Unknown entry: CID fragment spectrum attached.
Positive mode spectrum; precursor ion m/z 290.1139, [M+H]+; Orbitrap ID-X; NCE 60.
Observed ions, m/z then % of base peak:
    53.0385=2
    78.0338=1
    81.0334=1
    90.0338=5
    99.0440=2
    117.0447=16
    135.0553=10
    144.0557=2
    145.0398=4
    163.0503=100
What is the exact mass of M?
289.1063
Elemental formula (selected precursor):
C14H16N3O4+
Major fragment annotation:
145.0398 C8H5N2O+; 117.0447 C7H5N2+; 90.0338 C6H4N+
Assignment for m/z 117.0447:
C7H5N2+
To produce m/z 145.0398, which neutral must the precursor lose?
C6H11NO3
Formula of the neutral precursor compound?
C14H15N3O4
Rings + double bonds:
9
Predicted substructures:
carboxylic acid; amide; pyridine; imidazole
Best-matching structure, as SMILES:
O=C(NC1(C(=O)O)CCOCC1)c1cn2ccccc2n1
